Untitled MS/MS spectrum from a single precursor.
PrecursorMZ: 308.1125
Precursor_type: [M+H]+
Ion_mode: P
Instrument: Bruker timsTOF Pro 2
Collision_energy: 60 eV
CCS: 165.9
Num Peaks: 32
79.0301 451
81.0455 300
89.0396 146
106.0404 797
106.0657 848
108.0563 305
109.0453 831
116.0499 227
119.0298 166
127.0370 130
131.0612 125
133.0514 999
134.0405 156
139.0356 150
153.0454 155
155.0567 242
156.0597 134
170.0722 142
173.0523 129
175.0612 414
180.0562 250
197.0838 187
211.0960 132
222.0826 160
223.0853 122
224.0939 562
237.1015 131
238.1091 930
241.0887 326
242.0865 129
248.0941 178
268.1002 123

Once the [M+H]+ adduct is accounted for, M = 308.1125 - 1.0073 = 307.1052 Da.
Within 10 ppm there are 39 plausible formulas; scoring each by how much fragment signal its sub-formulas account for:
C11H13F4N5O -1.3 ppm, 85%
C14H12F3N5 +2.4 ppm, 93%
C9H15F2N7OS +8.3 ppm, 93%
Tie-break: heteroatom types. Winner C14H12F3N5 (+2.4 ppm, RDBE 10); runner-up C9H15F2N7OS needs more element kinds.
Formulas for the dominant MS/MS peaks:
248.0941 C14H10N5+, loss of F3H3
238.1091 C13H12N5+, loss of CHF3
224.0939 C12H10N5+, loss of C2H3F3
175.0612 C8H8F3N+, loss of C6H5N4
139.0356 C8H5F2+, loss of C6H8FN5
134.0405 C8H5FN+, loss of C6H8F2N4
133.0514 C6H5N4+, loss of C8H8F3N
119.0298 C8H4F+, loss of C6H9F2N5
106.0657 C7H8N+, loss of C7H5F3N4
Likely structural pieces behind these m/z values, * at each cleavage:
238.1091 *Cc1cccc(Nc2ncnc3c2ncn3C)c1
224.0939 *c1cccc(Nc2ncnc3c2ncn3C)c1
175.0612 *Nc1cccc(CC(F)(F)F)c1
133.0514 *c1ncnc2c1ncn2C
The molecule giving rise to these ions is Cn1cnc2c(Nc3cccc(CC(F)(F)F)c3)ncnc21 (C14H12F3N5).
